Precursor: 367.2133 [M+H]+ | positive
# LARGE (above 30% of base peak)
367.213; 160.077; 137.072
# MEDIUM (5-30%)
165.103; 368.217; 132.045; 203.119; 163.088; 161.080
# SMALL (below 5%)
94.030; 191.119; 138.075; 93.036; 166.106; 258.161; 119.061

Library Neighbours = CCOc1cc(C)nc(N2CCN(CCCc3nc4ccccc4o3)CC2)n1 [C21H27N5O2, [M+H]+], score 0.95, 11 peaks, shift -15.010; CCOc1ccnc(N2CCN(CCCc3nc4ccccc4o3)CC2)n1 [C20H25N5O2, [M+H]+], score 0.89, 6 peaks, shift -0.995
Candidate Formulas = C21H26N4O2 (+1.2 ppm), C21H34OS2 (+2.5 ppm), C18H30ClF3N2 (+2.9 ppm), C21H31FO2S (+8.6 ppm); 42 CHNOPSFCl formulas within 10 ppm
Formula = C21H26N4O2
Precursor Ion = C21H27N4O2+
Fragments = 203.119 C12H15N2O+; 165.103 C9H13N2O+; 160.077 C10H10NO+; 137.072 C7H9N2O+; 132.045 C8H6NO+
Groups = tertiary amine; benzene ring; pyridine; piperazine
Smiles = CCOc1cccc(N2CCN(CCCc3nc4ccccc4o3)CC2)n1
Instrument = Bruker timsTOF Pro 2
Collision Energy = stepped 20/40/60 eV
Ccs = 193.0
